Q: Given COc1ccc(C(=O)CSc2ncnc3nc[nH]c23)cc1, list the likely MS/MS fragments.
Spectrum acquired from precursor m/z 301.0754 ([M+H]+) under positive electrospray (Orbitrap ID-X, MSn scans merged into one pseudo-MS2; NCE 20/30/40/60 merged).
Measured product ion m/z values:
Ion at 301.0756, int. 9 (C14H13N4O2S+) / Ion at 193.0178, int. 5 (C7H5N4OS+) / Ion at 165.0229, int. 9 (C6H5N4S+) / Ion at 135.0439, int. 100 (C8H7O2+) / Ion at 125.0595, int. 6 / Ion at 121.0646, int. 19 (C8H9O+) / Ion at 119.0351, int. 5 (C5H3N4+) / Ion at 107.0490, int. 2 (C7H7O+) / Ion at 105.0446, int. 6 / Ion at 95.0490, int. 16 (C6H7O+) / Ion at 92.0254, int. 23 / Ion at 79.0540, int. 3 (C6H7+) / Ion at 77.0385, int. 24 (C6H5+) / Ion at 64.0307, int. 10 (C5H4+) / Ion at 63.0229, int. 7 (C5H3+) / Ion at 53.0385, int. 3 / Ion at 51.0229, int. 10
